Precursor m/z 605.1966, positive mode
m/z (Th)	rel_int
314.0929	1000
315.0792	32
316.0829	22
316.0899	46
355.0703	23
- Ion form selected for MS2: [2M+Na]+
- Anyone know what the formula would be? C14H17N3O2S
- Instrument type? Bruker timsTOF Pro 2
- Collision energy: 40 eV
- CCS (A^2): 222.2
